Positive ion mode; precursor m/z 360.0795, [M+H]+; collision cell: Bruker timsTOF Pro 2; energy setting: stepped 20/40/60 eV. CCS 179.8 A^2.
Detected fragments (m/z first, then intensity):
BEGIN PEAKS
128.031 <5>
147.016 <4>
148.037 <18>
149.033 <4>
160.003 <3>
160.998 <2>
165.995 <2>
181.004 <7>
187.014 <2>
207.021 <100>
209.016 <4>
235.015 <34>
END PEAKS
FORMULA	C15H13F4N3OS
SMILES	Cc1ccc(NC(=O)C(C)Sc2nccc(C(F)(F)F)n2)cc1F
NAME	N-(3-fluoro-4-methylphenyl)-2-{[4-(trifluoromethyl)pyrimidin-2-yl]sulfanyl}propanamide
